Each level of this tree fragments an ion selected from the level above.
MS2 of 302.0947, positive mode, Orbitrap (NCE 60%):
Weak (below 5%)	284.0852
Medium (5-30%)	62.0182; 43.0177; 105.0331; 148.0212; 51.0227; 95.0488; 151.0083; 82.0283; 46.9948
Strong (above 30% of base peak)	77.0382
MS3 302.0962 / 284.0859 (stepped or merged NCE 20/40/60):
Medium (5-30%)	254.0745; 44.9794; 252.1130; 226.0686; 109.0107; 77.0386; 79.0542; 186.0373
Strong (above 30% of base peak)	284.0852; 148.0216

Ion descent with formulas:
C15H16N3O2S+, minus H2O gives C15H14N3OS+
Adduct	[M+H]+
Formula	C15H15N3O2S
Smiles	c1ccc(NC(=O)c2cc3c(nn2)CCOC3)c(SC)c1
Name	N-[2-(methylsulfanyl)phenyl]-5H,7H,8H-pyrano[4,3-c]pyridazine-3-carboxamide
